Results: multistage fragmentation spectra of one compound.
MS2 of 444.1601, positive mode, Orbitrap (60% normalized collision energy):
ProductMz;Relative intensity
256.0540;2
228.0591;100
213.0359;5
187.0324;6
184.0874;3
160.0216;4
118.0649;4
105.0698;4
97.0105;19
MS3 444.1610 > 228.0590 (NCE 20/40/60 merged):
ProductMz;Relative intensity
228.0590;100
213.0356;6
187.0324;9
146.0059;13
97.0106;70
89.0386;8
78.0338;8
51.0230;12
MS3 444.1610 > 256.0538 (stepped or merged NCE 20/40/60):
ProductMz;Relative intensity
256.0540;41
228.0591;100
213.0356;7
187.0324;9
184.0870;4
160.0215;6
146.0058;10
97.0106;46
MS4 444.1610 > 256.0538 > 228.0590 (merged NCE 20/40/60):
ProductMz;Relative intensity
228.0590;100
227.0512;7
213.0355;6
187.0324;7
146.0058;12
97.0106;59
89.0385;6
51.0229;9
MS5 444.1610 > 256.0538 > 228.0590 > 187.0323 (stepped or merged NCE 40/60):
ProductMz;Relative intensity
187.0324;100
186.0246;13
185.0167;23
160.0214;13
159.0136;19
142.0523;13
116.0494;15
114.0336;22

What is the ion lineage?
C23H22N7OS+ -(C11H12N4O)-> C12H10N3S+
C23H22N7OS+ -(C10H12N4)-> C13H10N3OS+ -(CO)-> C12H10N3S+ -(C2H3N)-> C10H7N2S+
Q: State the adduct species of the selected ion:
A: [M+H]+
Q: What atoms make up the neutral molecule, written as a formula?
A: C23H21N7OS
Q: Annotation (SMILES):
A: Cc1nn(C)c2nc(-c3cccs3)cc(C(=O)NCc3ccccc3Cn3cncn3)c12
